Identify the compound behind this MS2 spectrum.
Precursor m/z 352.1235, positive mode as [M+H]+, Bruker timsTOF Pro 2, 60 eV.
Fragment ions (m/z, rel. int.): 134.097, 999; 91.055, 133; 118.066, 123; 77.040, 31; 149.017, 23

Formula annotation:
C18H17N5OS
Give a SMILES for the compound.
N(C)(C)C(=O)C(Sc1n[nH]c2nc3ccccc3n12)c1ccccc1
